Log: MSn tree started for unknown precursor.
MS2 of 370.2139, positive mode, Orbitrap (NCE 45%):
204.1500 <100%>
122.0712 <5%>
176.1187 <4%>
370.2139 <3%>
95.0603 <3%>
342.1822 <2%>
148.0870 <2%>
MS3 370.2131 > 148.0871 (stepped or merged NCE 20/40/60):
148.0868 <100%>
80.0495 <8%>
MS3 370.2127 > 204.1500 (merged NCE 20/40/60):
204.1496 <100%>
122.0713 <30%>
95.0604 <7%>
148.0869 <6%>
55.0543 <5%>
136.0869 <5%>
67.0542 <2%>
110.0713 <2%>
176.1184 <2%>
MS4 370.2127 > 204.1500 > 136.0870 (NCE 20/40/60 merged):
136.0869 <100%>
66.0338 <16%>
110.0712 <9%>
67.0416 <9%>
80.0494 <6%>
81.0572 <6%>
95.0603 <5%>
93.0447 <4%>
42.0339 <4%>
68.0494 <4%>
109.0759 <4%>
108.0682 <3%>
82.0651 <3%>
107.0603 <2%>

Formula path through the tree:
C21H28N3O3+ -(C13H18O3)-> C8H10N3+
C21H28N3O3+ -(C9H10O3)-> C12H18N3+ -(C5H8)-> C7H10N3+
1. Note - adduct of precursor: [M+H]+
2. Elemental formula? C21H27N3O3
3. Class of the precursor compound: Benzene and substituted derivatives / Benzoic acids and derivatives
4. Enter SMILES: C(COc1ccc(C(=O)OCC)cc1)C1CCN(c2ccc(C)nn2)CC1
5. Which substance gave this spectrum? Pirodavir
